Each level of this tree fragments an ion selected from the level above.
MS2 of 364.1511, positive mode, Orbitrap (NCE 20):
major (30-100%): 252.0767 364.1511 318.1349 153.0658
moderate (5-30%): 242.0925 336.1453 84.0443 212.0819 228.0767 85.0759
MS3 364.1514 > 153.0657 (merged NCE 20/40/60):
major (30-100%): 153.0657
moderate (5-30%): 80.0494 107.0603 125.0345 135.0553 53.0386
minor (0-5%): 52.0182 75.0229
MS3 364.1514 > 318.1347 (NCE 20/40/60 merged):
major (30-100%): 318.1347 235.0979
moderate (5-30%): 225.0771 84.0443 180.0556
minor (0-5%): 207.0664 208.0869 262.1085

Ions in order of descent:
C18H18N7O2+ -(H2N2O)-> C18H16N5O+
ADDUCT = [M+H]+
FORMULA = C18H17N7O2
SMILES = Cc1cc(=O)[nH]c(-c2cccc(NC(=O)c3cn(CCCC#N)nn3)c2)n1
